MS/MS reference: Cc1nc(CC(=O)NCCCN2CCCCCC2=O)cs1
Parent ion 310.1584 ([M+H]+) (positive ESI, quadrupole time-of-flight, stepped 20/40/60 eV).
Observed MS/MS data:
70.9955|0.03
98.0970|0.35 <C6H12N+>
112.0221|0.21 <C5H6NS+>
126.0918|0.30 <C7H12NO+>
140.0174|0.17 <C6H6NOS+>
153.1392|0.04 <C9H17N2+>
154.1234|0.98 <C9H16NO+>
171.1495|0.29 <C9H19N2O+>
197.0747|0.09 <C9H13N2OS+>
310.1594|1.00 <C15H24N3O2S+>
CCS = 167.3
